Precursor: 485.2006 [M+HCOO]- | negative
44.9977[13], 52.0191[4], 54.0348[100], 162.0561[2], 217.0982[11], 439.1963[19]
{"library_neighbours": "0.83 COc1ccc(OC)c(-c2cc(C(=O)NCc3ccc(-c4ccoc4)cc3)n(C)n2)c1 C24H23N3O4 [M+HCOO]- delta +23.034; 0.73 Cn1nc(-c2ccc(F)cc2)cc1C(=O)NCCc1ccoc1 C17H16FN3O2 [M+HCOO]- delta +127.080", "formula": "C21H27F3N4O3", "smiles": "N(CC1CCN(CC(F)(F)F)CC1)C(=O)c1cc(-c2cc(OC)ccc2OC)nn1C", "instrument": "Orbitrap ID-X, MSn scans merged into one pseudo-MS2", "collision_energy": "stepped or merged NCE 15/20/40/60"}
